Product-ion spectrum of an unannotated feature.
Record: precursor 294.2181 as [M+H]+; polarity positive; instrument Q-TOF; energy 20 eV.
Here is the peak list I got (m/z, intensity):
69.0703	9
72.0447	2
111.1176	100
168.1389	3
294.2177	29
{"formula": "C16H27N3O2", "smiles": "CCc1noc(C)c1NC(=O)N(C)C(C)C1CCCCC1"}
